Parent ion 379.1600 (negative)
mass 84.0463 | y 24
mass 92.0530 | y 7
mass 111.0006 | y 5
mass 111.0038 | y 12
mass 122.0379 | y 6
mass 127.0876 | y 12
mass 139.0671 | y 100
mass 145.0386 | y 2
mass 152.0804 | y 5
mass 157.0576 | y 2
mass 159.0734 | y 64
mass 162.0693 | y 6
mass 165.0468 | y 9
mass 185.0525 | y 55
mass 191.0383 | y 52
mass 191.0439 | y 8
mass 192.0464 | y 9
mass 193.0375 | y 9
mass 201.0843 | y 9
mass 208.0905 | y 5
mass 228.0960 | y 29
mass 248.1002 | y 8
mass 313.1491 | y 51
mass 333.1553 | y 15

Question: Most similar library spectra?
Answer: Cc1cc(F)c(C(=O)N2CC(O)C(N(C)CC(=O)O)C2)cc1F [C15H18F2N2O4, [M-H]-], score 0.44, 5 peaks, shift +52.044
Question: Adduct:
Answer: [M+HCOO]-
Question: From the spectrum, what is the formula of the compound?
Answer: C14H21F3N4O2
Question: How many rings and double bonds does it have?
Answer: 5
Question: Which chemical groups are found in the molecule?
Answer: lactam; secondary amine; urea; piperidine; pyrrolidine; trifluoromethyl
Question: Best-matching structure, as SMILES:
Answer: C1NCC2(CNC(=O)N3CCC(=O)N(C)CC3)CC12C(F)(F)F
Question: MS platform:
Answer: Bruker timsTOF Pro 2
Question: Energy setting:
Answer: 40 eV
Question: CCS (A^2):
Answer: 183.5
